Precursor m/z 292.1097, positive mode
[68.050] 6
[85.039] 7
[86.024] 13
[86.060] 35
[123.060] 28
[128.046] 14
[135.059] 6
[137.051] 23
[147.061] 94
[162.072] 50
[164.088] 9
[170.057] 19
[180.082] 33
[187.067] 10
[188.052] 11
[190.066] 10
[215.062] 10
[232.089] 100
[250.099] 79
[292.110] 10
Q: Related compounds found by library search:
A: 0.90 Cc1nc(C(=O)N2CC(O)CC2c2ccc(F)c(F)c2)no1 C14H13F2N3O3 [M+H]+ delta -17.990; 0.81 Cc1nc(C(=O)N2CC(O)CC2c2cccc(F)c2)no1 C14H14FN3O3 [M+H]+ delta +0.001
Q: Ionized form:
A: [M+H]+
Q: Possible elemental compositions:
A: C8H20Cl2FN5O (-1.6 ppm), C14H14FN3O3 (+1.7 ppm), C12H16F3N3S (+2.5 ppm), C13H19ClFNO3 (-4.6 ppm), C8H15FN7O2P (+5.3 ppm); 37 CHNOPSFCl formulas within 10 ppm
Q: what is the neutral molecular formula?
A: C14H14FN3O3
Q: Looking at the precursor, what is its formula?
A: C14H15FN3O3+
Q: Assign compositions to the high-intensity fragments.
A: 250.099 C12H13FN3O2+, 232.089 C12H11FN3O+, 180.082 C10H11FNO+, 170.057 C6H8N3O3+, 162.072 C10H9FN+, 147.061 C10H8F+, 123.060 C8H8F+, 86.060 C4H8NO+
Q: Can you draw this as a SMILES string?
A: Cc1nc(C(=O)N2CC(O)CC2c2ccc(F)cc2)no1
Q: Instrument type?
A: Bruker timsTOF Pro 2
Q: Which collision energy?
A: 20 eV
Q: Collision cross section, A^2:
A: 162.2
